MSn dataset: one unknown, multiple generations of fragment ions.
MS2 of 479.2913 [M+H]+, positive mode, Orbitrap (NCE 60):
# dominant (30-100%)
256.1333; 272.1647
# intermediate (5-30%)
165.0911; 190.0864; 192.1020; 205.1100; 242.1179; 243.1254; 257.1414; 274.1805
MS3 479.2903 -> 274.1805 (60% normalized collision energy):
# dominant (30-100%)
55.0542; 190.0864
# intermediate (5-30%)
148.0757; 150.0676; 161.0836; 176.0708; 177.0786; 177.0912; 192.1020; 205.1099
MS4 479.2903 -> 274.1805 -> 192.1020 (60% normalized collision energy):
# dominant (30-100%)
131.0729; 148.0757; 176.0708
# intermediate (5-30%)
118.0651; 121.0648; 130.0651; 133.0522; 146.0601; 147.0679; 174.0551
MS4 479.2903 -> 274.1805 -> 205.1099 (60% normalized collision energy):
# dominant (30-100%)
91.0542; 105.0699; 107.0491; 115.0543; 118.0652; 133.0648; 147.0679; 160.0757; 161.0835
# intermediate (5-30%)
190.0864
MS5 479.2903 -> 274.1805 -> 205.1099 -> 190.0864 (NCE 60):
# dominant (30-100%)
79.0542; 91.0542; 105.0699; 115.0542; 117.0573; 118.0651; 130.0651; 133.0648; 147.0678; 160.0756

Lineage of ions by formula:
C29H39N2O4+ -(C12H15NO2)-> C17H24NO2+ -(C6H10)-> C11H14NO2+
C29H39N2O4+ -(C12H15NO2)-> C17H24NO2+ -(C5H9)-> C12H15NO2+ -(CH3)-> C11H12NO2+
Question: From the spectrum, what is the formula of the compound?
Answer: C29H38N2O4
Question: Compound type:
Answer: Emetine alkaloids
Question: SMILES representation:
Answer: CCC1CN2CCc3cc(OC)c(OC)cc3C2CC1CC1=NCCc2cc(OC)c(OC)cc21
